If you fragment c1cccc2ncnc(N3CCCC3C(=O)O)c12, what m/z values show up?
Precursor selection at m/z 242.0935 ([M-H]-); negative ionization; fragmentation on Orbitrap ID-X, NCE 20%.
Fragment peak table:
pic 242.093 / 0.07; pic 198.103 / 1.00; pic 170.072 / 0.08; pic 147.056 / 0.15
